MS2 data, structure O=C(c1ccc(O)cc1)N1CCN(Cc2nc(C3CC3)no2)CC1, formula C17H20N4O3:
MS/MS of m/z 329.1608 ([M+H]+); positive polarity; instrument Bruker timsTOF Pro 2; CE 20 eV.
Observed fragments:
99.092:13 121.029:28 209.140:19 219.113:100 329.161:4
